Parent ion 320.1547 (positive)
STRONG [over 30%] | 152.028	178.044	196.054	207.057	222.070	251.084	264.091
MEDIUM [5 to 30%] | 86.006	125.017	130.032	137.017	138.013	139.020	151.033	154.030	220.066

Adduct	[M+H]+
Neutral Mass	319.1467
Formula	C15H21N5OS
Precursor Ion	C15H22N5OS+
Rdbe	8
Groups	morpholine; thiazole
Smiles	N1(c2nc(-c3nnc4n3CC(C)(C)CC4)cs2)CCOCC1
Instrument	Bruker timsTOF Pro 2
Collision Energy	60 eV
Ccs	178.2
